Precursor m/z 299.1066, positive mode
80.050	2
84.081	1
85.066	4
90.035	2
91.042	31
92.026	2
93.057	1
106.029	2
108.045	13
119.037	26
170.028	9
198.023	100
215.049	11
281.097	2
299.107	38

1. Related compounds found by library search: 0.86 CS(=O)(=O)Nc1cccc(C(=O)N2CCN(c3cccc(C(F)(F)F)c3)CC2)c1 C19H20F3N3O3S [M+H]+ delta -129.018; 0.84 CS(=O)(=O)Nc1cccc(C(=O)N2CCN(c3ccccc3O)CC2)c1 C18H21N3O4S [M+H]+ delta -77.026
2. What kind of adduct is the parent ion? [M+H]+
3. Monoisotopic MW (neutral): 298.0987
4. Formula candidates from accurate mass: C13H18N2O4S (+2.0 ppm), C11H20FO6P (+3.9 ppm), C17H10N6 (+8.8 ppm); 43 CHNOPSFCl formulas within 10 ppm
5. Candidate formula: C13H18N2O4S
6. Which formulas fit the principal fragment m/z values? 215.049 C8H11N2O3S+, 198.023 C8H8NO3S+, 170.028 C7H8NO2S+, 119.037 C7H5NO+, 108.045 C6H6NO+, 91.042 C6H5N+, 85.066 C5H9O+
7. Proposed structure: CS(=O)(=O)Nc1cccc(C(=O)NCC2CCCO2)c1
8. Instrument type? Bruker timsTOF Pro 2
9. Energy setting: stepped 20/40/60 eV
10. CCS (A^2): 172.2
